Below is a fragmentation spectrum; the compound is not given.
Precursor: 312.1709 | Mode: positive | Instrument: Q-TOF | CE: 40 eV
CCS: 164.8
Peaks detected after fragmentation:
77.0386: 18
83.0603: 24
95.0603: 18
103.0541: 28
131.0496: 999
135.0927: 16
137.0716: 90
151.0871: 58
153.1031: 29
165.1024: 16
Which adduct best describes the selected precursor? [M+H]+
Determine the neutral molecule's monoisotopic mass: 311.1634
Calculated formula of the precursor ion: C18H22N3O2+
Major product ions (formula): 151.0871 C8H11N2O+; 137.0716 C7H9N2O+; 131.0496 C9H7O+
Which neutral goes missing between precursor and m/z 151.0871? C10H11NO
Which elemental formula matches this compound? C18H21N3O2
Substructures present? secondary amine, benzene ring, furan, pyrazole
Identify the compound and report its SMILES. o1c(CNCC2CCOC2c2ccnn2C)cc2ccccc12
